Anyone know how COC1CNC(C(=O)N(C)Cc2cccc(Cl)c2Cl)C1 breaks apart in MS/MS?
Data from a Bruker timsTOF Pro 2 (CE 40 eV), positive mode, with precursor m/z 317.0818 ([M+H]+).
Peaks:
tall | 100.0764 [C5H10NO+],158.9769 [C7H5Cl2+]
medium | 68.0507 [C4H6N+],190.0196 [C8H10Cl2N+]
Collision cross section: 170.5
